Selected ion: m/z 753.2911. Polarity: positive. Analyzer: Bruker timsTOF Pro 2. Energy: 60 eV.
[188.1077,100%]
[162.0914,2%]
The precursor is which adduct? [2M+H]+
Predicted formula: C22H20N2O4
Annotate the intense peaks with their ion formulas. 188.1077 C12H14NO+
Connectivity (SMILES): CC(NC(=O)c1cc(=O)c2ccccc2o1)c1ccc(N2CCCC2=O)cc1
